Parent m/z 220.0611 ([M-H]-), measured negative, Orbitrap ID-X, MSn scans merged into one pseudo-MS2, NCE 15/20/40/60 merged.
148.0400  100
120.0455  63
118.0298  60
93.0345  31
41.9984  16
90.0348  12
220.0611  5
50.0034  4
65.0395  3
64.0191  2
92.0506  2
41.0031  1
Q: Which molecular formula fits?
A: C11H11NO4
Q: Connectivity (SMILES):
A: O=C(O)CCN1C(=O)COc2ccccc21
